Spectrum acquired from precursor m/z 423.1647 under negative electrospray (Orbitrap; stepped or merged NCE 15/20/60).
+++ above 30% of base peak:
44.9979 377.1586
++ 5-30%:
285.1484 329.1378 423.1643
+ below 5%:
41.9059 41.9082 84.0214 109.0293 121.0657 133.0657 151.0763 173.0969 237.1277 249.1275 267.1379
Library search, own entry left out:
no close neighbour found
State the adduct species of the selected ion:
[M+HCOO]-
Which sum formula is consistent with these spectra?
C20H26O7
Determine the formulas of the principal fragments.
377.1586 C20H25O7-; 329.1378 C19H21O5-; 44.9979 CHO2-
Q: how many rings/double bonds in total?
8
Which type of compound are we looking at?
Gamma butyrolactones
Name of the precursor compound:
challenge-201
Write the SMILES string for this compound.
CC1CC2OCC3(O)CCC(O)C(C14CC(c1ccoc1)OC4=O)C23CO
